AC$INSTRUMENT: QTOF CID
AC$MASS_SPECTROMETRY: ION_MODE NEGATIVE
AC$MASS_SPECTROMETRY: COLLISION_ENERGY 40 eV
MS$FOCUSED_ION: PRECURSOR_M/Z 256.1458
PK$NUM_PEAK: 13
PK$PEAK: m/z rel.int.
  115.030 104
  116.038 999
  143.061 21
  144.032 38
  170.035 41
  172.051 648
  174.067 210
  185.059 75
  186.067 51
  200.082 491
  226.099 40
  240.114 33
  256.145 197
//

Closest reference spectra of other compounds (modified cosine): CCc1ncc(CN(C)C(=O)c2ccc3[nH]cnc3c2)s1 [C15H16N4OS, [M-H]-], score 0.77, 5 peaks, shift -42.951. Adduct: [M-H]-. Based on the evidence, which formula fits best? C15H19N3O. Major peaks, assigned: 200.082 C11H10N3O-; 172.051 C9H6N3O-; 116.038 C7H4N2-. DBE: 8. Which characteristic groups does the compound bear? amide, benzene ring, imidazole. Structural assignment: C(=O)(c1ccc2[nH]cnc2c1)N(C)C(C)C1(C)CC1.
